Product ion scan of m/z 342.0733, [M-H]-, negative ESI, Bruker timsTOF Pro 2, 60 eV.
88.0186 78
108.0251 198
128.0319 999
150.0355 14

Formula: C14H15F2N3O3S
Fragments: 128.0319 C6H4F2N-, 108.0251 C6H3FN-, 88.0186 C6H2N-
Smiles: CC(C)c1noc(CS(=O)CC(=O)Nc2cc(F)ccc2F)n1
